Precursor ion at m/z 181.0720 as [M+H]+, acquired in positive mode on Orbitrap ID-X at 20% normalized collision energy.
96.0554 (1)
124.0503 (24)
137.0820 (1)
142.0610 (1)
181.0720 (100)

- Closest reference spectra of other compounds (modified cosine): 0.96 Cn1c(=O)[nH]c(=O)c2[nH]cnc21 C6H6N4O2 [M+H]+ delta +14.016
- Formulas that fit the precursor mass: C7H8N4O2 (0.0 ppm), C7H16OS2 (+2.6 ppm)
- Formula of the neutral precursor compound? C7H8N4O2
- IHD? 6
- Which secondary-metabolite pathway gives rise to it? Alkaloids > Pseudoalkaloids
- Putative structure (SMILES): Cn1c(=O)c2[nH]cnc2n(C)c1=O
- Any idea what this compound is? theophylline
- What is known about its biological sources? Paullinia cupana, Ilex paraguariensis, Theobroma cacao, Camellia sinensis, among others
